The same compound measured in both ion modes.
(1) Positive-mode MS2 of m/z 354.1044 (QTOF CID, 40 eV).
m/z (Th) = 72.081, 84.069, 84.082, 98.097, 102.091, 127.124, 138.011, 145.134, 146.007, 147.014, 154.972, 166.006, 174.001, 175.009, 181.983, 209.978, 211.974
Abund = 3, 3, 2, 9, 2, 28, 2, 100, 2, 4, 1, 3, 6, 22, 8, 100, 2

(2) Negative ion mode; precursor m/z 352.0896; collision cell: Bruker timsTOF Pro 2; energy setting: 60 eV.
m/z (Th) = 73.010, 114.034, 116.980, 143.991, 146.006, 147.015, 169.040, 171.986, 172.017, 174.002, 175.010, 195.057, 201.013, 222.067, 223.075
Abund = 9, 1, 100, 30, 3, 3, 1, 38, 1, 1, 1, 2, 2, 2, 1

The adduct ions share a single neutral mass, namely 353.0971 from 354.1044 as [M+H]+, 353.0969 from 352.0896 as [M-H]-.
MolecularFormula: C16H20ClN3O2S. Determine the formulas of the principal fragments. from the [M+H]+ precursor, 209.978 C9H5ClNOS+, 181.983 C8H5ClNS+, 145.134 C7H17N2O+, 127.124 C7H15N2+, 98.097 C6H12N+. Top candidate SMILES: CC(O)CN1CCN(C(=O)c2c[nH]cc2-c2ccc(Cl)s2)CC1.
